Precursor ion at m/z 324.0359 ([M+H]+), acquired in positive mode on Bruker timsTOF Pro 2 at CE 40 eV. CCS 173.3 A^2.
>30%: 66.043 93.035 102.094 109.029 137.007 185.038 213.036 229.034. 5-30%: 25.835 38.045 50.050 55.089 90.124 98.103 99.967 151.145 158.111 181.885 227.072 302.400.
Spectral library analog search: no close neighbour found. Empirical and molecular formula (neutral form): C14H13NO4S2. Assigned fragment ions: 213.036 C13H9OS+; 93.035 C6H5O+. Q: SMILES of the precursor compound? CNS(=O)(=O)c1ccc(Sc2ccccc2C(=O)O)cc1. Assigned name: 2-{[4-(methylsulfamoyl)phenyl]sulfanyl}benzoic acid.
